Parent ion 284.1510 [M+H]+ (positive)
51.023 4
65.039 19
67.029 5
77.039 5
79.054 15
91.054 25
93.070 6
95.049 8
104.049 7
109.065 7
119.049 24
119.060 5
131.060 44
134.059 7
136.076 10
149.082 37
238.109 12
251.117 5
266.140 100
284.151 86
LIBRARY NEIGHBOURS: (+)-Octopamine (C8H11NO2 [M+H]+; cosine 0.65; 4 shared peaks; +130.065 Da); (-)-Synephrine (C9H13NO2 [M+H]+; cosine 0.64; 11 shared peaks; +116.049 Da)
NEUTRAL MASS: 283.1433
CANDIDATE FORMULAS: C7H19ClFN9 (+0.4 ppm), C12H26FNOS2 (-0.9 ppm), C15H17N5O (+1.5 ppm); 7 CHNOPSFCl formulas within 5 ppm
FORMULA: C15H17N5O
FRAGMENTS: 266.140 C15H16N5+, 238.109 C13H12N5+, 149.082 C7H9N4+, 136.076 C8H10NO+, 134.059 C6H6N4+, 119.049 C8H7O+, 91.054 C7H7+, 79.054 C6H7+
NEUTRAL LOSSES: H2O (water) to 266.140
SMILES: CCc1nn(C)c2n[nH]c(NC(=O)c3ccc(C)cc3)c12
INSTRUMENT: Orbitrap ID-X, MSn scans merged into one pseudo-MS2
COLLISION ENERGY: merged NCE 20/30/40/60
